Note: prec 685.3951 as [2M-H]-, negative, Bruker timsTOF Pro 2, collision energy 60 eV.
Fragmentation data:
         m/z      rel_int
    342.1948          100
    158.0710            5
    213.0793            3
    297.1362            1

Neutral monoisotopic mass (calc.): 343.2008
Assign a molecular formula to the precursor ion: C36H49N10O4-
The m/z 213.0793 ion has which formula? C11H9N4O-
Proposed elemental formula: C18H25N5O2
Functional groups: amide; tertiary amine; benzene ring
Any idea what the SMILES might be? Cc1nc(-c2cccc(C(=O)NCC3(N(C)C)CCOCC3)c2)n[nH]1
